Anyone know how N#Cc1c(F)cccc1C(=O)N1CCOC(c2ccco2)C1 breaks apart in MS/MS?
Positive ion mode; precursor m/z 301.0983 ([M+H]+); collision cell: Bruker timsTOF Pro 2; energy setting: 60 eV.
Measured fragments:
77.039:21 80.050:33 93.014:57 93.058:59 94.065:103 99.011:76 100.019:691 120.025:999 122.060:99 138.036:36 148.026:886
CCS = 163.2
